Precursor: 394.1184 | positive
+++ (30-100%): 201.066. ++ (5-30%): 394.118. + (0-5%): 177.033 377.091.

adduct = [M+H]+
neutral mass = 393.1100
candidate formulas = C21H19ClF3NO (+1.0 ppm), C20H19F3NO2P (+1.5 ppm), C19H15F4N3O2 (+2.8 ppm), C13H17F2N5O7 (+3.9 ppm), C22H12FN7 (-6.9 ppm); 148 CHNOPSFCl formulas within 10 ppm
formula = C19H15F4N3O2
precursor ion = C19H16F4N3O2+
fragments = 201.066 C11H9N2O2+
groups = amide, benzene ring, pyrazole, trifluoromethyl, aryl fluoride
smiles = Cc1ccc(-n2[nH]c(C(=O)NC(c3ccc(F)cc3)C(F)(F)F)cc2=O)cc1
instrument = Bruker timsTOF Pro 2
collision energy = 20 eV
ccs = 197.1
